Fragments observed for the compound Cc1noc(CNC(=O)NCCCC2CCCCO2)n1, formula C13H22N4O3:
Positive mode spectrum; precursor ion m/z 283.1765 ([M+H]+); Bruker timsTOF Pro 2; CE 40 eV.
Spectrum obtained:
81.071;11 C6H9+,84.082;10 C5H10N+,85.040;100 C3H5N2O+,109.102;22 C8H13+,114.067;30 C4H8N3O+
124.112;23 C8H14N+,127.112;17 C8H15O+,152.108;37 C9H14NO+
